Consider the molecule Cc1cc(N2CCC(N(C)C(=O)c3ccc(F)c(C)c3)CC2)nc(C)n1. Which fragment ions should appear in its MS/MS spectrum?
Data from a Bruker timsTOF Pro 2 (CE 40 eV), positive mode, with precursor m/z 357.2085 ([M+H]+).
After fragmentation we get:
Product m/z|int|label
107.0607|4|C6H7N2+
109.0453|5|C7H6F+
136.0875|100|
137.0404|90|C8H6FO+
150.1031|3|C8H12N3+
162.1030|10|C9H12N3+
190.1348|88|
234.1293|7|C14H17FNO+
357.2095|27|C20H26FN4O+
CCS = 195.7
